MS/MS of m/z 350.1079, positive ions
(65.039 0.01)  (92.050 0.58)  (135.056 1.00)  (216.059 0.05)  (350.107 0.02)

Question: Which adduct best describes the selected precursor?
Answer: [M+H]+
Question: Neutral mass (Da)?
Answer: 349.0993
Question: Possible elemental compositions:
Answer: C11H21F2NO7S (-0.2 ppm), C17H17ClFN3O2 (+3.7 ppm), C14H15N5O6 (-4.6 ppm), C10H22ClF2N5S2 (+9.5 ppm); 85 CHNOPSFCl formulas within 10 ppm
Question: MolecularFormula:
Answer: C17H17ClFN3O2
Question: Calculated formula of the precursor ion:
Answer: C17H18ClFN3O2+
Question: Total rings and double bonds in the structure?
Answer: 10
Question: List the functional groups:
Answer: urea; benzene ring; pyridine; morpholine; aryl fluoride; aryl chloride
Question: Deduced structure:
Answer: O=C(NCc1ccccn1)N1CCOC(c2ccc(F)c(Cl)c2)C1
Question: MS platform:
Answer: Bruker timsTOF Pro 2
Question: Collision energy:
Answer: 20/40/60 eV combined
